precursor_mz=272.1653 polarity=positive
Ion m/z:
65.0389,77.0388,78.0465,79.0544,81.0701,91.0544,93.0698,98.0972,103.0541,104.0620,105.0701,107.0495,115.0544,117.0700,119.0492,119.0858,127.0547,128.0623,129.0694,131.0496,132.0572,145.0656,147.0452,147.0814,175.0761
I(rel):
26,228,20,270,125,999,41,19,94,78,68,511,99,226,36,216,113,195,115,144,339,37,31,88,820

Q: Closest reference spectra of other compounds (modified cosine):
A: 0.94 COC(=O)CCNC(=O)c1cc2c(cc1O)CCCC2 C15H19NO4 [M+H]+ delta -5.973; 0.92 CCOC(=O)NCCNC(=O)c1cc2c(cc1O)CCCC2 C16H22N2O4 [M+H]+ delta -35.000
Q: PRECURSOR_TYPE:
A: [M+H]+
Q: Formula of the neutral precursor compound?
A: C17H21NO2
Q: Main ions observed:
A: 175.0761 C11H11O2+, 132.0572 C9H8O+, 119.0858 C9H11+, 117.0700 C9H9+, 107.0495 C7H7O+, 91.0544 C7H7+, 79.0544 C6H7+, 77.0388 C6H5+
Q: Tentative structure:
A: O=C(NCC1C2CCC21)c1cc2c(cc1O)CCCC2
Q: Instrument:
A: Bruker timsTOF Pro 2
Q: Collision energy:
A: 60 eV
Q: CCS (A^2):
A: 166.7
